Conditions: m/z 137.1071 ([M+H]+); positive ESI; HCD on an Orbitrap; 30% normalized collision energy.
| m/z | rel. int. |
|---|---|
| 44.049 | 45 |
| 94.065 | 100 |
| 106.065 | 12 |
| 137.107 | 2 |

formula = C8H12N2
class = Organic nitrogen compounds > Organonitrogen compounds > Amines
name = betahistine
smiles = CNCCc1ccccn1
